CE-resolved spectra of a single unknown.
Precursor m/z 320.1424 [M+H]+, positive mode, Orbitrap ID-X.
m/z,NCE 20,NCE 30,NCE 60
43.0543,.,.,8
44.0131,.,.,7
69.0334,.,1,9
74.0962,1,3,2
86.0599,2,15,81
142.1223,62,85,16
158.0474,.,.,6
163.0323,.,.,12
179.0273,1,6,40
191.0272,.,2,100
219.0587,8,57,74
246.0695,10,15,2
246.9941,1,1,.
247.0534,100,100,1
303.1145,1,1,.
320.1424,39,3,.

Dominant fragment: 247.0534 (C12H11N2O2S+) at low energy, 191.0272 (C9H7N2OS+) at high energy.
Give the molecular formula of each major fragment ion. 247.0534 C12H11N2O2S+, 246.0695 C12H12N3OS+, 219.0587 C11H11N2OS+, 191.0272 C9H7N2OS+, 179.0273 C8H7N2OS+, 163.0323 C8H7N2S+, 142.1223 C8H16NO+, 86.0599 C4H8NO+. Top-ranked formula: C16H21N3O2S. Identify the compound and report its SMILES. c1csc(-c2ccc(=O)n(CCCC(=O)NC(C)CC)n2)c1.
